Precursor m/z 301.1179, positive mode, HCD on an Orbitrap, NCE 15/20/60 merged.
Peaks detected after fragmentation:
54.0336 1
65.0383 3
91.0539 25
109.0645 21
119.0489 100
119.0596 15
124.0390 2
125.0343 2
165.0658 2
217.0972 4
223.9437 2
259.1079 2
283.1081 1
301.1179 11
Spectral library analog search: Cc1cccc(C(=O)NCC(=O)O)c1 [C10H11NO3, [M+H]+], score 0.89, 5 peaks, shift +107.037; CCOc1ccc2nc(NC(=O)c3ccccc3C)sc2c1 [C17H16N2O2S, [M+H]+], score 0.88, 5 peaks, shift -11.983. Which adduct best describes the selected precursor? [M+H]+. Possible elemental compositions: C16H16N2O4 (-1.3 ppm), C11H25ClN2OS2 (+3.1 ppm), C17H17FN2S (+3.3 ppm); 20 CHNOPSFCl formulas within 5 ppm. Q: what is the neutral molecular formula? C16H16N2O4. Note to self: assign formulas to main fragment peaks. 119.0596 C7H7N2+; 119.0489 C8H7O+; 91.0539 C7H7+. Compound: N'-[(1E)-1-(4-hydroxy-6-methyl-2-oxo-2H-pyran-3-yl)ethylidene]-3-methylbenzohydrazide. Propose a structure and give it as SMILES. CC(=NNC(=O)c1cccc(C)c1)c1c(O)cc(C)oc1=O.
